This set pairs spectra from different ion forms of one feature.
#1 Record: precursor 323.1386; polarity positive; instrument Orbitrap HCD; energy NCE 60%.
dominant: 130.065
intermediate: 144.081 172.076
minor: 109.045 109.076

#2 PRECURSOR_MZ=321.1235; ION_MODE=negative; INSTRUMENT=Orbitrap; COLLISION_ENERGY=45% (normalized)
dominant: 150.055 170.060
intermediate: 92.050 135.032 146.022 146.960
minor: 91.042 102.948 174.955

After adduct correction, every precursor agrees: 322.1313 from 323.1386 as [M+H]+, 322.1308 from 321.1235 as [M-H]-.
1. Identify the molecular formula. C19H18N2O3
2. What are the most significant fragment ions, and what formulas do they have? from the [M+H]+ precursor, 172.076 C11H10NO+; 144.081 C10H10N+; 130.065 C9H8N+
3. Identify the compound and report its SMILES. COC(=O)c1cccc(NC(=O)CCc2cccc3[nH]ccc23)c1
4. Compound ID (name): METHYL 3-[3-(1H-INDOL-4-YL)PROPANAMIDO]BENZOATE
